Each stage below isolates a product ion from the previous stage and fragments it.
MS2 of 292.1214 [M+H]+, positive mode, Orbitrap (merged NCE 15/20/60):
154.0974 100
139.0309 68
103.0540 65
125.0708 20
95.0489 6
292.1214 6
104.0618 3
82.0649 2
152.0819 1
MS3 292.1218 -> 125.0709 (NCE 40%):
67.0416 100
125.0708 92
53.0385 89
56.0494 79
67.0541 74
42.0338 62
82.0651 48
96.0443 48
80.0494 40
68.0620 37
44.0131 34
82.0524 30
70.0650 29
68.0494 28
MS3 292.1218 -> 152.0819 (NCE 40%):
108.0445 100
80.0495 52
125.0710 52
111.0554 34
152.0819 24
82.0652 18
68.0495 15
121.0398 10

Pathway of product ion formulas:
C15H19ClN3O+ -(C9H10ClN)-> C6H9N2O+
C15H19ClN3O+ -(C8H9Cl)-> C7H10N3O+
Formula: C15H18ClN3O
Smiles: CC(c1ccc(Cl)cc1)N1CCc2c(n(C)[nH]c2=O)C1
